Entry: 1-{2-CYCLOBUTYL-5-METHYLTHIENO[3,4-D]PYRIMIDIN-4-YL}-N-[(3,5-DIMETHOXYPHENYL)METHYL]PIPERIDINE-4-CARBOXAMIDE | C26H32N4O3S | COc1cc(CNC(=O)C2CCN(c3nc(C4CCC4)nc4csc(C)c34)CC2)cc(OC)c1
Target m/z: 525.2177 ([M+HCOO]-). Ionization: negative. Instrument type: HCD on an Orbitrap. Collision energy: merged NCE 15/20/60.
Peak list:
**LARGE (>30%)** 44.998
**MEDIUM (5-30%)** 218.074; 190.043; 479.210 [C26H31N4O3S-]
